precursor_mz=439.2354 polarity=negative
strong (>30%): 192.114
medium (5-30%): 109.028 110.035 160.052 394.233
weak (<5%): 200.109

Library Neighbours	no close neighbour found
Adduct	[M+HCOO]-
Candidate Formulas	C23H30N4O2 (+0.8 ppm), C18H30F4N4O (+4.1 ppm), C17H32F2N4O4 (-5.0 ppm), C23H35FO2S (+7.7 ppm), C20H31F5N2 (-9.0 ppm); 45 CHNOPSFCl formulas within 10 ppm
Formula	C23H30N4O2
Rdbe	11
Smiles	n1c(OCC2CCCC2)cncc1N1CCC(C(=O)NCc2ccccc2)CC1
Instrument	Bruker timsTOF Pro 2
Collision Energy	40 eV
Ccs	219.8
